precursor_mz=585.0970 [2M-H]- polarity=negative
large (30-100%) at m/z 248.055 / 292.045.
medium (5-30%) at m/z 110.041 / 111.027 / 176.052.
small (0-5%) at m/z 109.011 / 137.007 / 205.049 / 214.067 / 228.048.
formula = C14H12FNO3S
smiles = C(CC(=O)Nc1ccc(F)c(C(=O)O)c1)c1cccs1
instrument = Bruker timsTOF Pro 2
collision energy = stepped 20/40/60 eV
ccs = 232.2
